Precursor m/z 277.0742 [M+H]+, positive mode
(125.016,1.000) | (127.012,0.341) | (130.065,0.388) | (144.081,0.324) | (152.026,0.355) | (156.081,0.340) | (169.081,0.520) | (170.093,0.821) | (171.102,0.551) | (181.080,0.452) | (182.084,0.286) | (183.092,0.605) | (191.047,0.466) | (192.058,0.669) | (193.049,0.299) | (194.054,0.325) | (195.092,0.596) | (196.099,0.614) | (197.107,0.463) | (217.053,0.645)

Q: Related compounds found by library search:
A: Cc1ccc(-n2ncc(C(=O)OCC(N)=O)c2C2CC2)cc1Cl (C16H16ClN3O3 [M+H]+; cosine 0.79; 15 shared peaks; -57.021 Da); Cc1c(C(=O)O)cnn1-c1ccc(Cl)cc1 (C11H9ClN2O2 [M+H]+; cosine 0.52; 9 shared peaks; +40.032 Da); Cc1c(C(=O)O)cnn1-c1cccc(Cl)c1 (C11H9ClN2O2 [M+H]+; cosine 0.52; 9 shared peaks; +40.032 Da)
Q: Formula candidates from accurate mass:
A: C11H16O6S (+0.6 ppm), C14H13ClN2O2 (+1.3 ppm), C6H18Cl2N6S (-7.8 ppm), C7H18ClN2O5P (+9.9 ppm); 46 CHNOPSFCl formulas within 10 ppm
Q: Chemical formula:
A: C14H13ClN2O2
Q: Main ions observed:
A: 217.053 C12H10ClN2+; 196.099 C13H12N2+; 125.016 C7H6Cl+
Q: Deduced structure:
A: Cc1ccc(-n2ncc(C(=O)O)c2C2CC2)cc1Cl
Q: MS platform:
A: Bruker timsTOF Pro 2
Q: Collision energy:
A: 40 eV
Q: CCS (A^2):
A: 163.0
